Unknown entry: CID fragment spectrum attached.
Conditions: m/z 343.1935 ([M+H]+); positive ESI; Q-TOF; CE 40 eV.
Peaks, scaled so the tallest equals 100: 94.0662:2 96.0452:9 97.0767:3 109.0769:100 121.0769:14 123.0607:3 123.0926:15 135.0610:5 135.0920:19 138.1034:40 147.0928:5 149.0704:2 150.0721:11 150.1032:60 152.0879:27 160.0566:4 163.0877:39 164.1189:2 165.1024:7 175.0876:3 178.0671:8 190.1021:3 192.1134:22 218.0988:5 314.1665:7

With [M+H]+ as the ion type, we get M = 343.1935 - 1.0073 = 342.1862.
Elemental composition C19H23FN4O (+1.9 ppm, RDBE 10), picked from 42 formulas within 10 ppm.
Fragment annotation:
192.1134 C10H14N3O+, loss of C9H10FN
163.0877 C9H11N2O+, loss of C10H13FN2
152.0879 C9H11FN+, loss of C10H13N3O
150.0721 C9H9FN+, loss of C10H15N3O
135.0920 C8H11N2+, loss of C11H13FN2O
Pieces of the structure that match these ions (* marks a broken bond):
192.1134 *C(=O)C1CNCC1c1cnn(C)c1C
152.0879 *N1CCc2cc(F)ccc2C1
150.0721 *N1CCc2cc(F)ccc2C1
Record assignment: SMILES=Cc1c(C2CNCC2C(=O)N2CCc3cc(F)ccc3C2)cnn1C; formula=C19H23FN4O
